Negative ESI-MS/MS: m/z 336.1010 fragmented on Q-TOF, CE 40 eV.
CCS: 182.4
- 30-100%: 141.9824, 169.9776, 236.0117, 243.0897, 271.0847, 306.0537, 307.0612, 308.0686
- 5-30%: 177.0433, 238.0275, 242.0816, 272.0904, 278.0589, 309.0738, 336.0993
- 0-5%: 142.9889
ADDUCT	[M-H]-
FORMULA	C17H20ClNO4
SMILES	C1C2CC3CC2C(C3O)N1C(=O)c1cc(Cl)c(O)c(OCC)c1
